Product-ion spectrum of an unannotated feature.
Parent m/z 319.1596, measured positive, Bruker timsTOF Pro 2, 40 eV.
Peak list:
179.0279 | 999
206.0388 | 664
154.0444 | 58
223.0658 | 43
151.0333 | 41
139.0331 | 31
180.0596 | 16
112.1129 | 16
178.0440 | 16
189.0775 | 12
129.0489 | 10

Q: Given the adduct [M+H]+, what is the neutral mass? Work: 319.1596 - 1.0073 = 318.1523 Da.
33 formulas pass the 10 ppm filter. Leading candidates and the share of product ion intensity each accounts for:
C16H22N4OS +2.8 ppm, 100%
C15H24ClFN2O2 +4.1 ppm, 100%
C14H24FN2O3P +4.6 ppm, 100%
C18H23ClN2O +7.6 ppm, 100%
C9H19FN10S +7.6 ppm, 100%
Both C16H22N4OS and C18H23ClN2O annotate the same product ions, yet the formula is C16H22N4OS (+2.8 ppm, RDBE 8).
Sub-formulas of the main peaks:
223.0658 C9H11N4OS+, loss of C7H12
206.0388 C9H8N3OS+, loss of C7H15N
Substructures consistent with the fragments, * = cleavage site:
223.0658 *N(*)C(=O)c1cnn(-c2nc(CC)cs2)c1
206.0388 *C(=O)c1cnn(-c2nc(CC)cs2)c1
The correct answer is (2R,6S)-1-[1-(4-ethyl-1,3-thiazol-2-yl)-1H-pyrazole-4-carbonyl]-2,6-dimethylpiperidine, C16H22N4OS, SMILES N1(C(=O)c2cnn(-c3nc(CC)cs3)c2)C(C)CCCC1C.
